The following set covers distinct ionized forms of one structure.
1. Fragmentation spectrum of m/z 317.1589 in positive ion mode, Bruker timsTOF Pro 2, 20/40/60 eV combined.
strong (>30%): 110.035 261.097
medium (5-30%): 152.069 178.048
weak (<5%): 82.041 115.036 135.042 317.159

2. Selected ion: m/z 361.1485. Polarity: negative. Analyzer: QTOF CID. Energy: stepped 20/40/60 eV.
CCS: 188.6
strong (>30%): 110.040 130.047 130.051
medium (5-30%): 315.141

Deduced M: 316.1516 from 317.1589 as [M+H]+; 316.1503 from 361.1485 as [M+HCOO]-.
Q: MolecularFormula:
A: C14H19F3N4O
Q: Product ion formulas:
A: from the [M+H]+ precursor, 261.097 C10H12F3N4O+, 178.048 C7H7F3NO+, 152.069 C6H9F3N+, 115.036 C6H5F2+, 110.035 C4H4N3O+
Q: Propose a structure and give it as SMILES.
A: CC(C)(C)n1cc(NC(=O)N2CC=C(C(F)(F)F)CC2)cn1
